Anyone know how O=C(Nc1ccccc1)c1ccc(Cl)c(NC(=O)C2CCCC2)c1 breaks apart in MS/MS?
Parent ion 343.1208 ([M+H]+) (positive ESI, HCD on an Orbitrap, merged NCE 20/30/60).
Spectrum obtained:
#m/z | intensidad | asignación
250.0627 | 1000 | C13H13ClNO2+
214.0860 | 835 | C13H12NO2+
343.1202 | 810 | C19H20ClN2O2+
69.0698 | 325 | C5H9+
186.0912 | 198 | C12H12NO+
307.1440 | 185 | C19H19N2O2+
154.0052 | 88 | C7H5ClNO+
145.0521 | 64 | 
